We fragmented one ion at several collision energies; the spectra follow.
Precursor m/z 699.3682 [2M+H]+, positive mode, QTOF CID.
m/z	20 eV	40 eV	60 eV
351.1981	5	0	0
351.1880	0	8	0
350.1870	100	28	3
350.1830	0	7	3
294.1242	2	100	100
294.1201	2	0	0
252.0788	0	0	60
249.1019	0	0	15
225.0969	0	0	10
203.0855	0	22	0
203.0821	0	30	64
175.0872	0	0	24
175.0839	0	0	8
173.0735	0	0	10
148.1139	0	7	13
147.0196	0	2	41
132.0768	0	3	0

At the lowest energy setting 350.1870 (C21H24N3O2+) is the base peak; at the highest, 294.1242 (C17H16N3O2+) is.
- Formula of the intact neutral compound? C21H23N3O2
- Candidate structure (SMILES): CC1CC1N(C(=O)c1cnc2onc(C(C)(C)C)c2c1)c1ccccc1
